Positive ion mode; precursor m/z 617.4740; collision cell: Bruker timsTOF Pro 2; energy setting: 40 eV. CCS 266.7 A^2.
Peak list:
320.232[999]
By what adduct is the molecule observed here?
[2M+Na]+
Neutral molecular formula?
C16H31N3O2
